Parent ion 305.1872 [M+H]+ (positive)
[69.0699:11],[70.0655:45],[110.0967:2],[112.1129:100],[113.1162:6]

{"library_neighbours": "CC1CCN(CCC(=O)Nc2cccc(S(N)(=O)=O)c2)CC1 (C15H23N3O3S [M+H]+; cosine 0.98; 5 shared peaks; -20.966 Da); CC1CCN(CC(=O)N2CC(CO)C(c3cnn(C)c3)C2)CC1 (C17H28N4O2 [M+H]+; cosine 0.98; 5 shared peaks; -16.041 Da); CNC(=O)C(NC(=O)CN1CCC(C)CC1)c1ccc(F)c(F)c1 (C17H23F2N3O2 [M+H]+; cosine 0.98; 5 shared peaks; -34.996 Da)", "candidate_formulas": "C14H25FN2O4 (+0.3 ppm), C17H24N2O3 (+4.0 ppm), C12H24F4N2O2 (+8.3 ppm); 17 CHNOPSFCl formulas within 10 ppm", "formula": "C17H24N2O3", "rdbe": "7", "smiles": "N(C(=O)CN1CCC(C)CC1)c1ccc2c(c1)OCCCO2", "instrument": "Bruker timsTOF Pro 2", "collision_energy": "60 eV", "ccs": "179.5"}
